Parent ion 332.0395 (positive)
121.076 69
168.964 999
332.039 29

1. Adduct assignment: [M+H]+
2. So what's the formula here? C15H14BrN3O
3. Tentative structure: O=C(NCc1ccc(Br)cc1)c1cc2c(nn1)CCC2
4. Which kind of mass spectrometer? Orbitrap ID-X
5. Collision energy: NCE 45
